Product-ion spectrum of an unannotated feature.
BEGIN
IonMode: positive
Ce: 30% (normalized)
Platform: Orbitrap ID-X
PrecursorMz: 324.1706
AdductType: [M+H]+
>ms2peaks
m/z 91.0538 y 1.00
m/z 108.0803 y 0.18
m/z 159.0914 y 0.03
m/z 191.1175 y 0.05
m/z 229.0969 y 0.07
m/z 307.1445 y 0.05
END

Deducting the [M+H]+ adduct from the precursor gives 324.1706 - 1.0073 = 323.1633 Da.
Filtering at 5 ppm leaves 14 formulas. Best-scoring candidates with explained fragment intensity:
C19H21N3O2 -0.2 ppm, 100%
C10H23FN7O2P -0.5 ppm, 98%
C12H21N9S -2.3 ppm, 96%
Parsimony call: C19H21N3O2 (-0.2 ppm, RDBE 11) beats C10H23FN7O2P, which covers the fragments equally but needs more heteroatom kinds.
Interpretation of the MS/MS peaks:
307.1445 C19H19N2O2+, loss of ammonia (H3N)
229.0969 C13H13N2O2+, loss of C6H9N
191.1175 C11H15N2O+, loss of C8H7NO
108.0803 C7H10N+, loss of C12H12N2O2
91.0538 C7H7+, loss of C12H15N3O2; benzyl/tropylium
Q: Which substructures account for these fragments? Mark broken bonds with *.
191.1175 *Nc1cccc2c1ccn2CCOC
108.0803 *NCc1ccccc1
91.0538 *Cc1ccccc1
With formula C19H21N3O2, the structure that explains the spectrum is COCCn1ccc2c(NC(=O)NCc3ccccc3)cccc21.
